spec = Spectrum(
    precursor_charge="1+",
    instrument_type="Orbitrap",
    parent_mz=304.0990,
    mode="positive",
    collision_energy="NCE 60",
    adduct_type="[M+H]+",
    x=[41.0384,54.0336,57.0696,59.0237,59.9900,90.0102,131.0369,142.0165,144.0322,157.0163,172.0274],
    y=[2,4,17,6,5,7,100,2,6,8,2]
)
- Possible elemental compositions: C17H10FN5 (-1.0 ppm), C11H18ClN5OS (-1.1 ppm), C9H14FN7O2S (+1.2 ppm), C14H19F2NS2 (-3.2 ppm), C7H19FN5O3PS (-4.3 ppm); 26 CHNOPSFCl formulas within 5 ppm
- What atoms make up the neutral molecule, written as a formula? C11H18ClN5OS
- Fragment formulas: 157.0163 C6H6ClN2O+, 144.0322 C5H7ClN3+, 131.0369 C5H8ClN2+, 59.0237 CH3N2O+, 57.0696 C4H9+
- Elucidated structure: CCCCNC(=S)NNC(=O)c1c(Cl)c(C)nn1C
- Can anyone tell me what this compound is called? N-butyl-2-[(4-chloro-1,3-dimethyl-1H-pyrazol-5-yl)carbonyl]hydrazinecarbothioamide
